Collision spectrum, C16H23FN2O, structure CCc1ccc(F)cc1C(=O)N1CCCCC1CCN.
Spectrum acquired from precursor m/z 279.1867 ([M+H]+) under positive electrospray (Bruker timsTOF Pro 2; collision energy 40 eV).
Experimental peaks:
262.160;3 151.056;100 133.045;13 123.061;7 112.112;3 109.045;14 103.054;12 77.039;2
CCS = 168.2
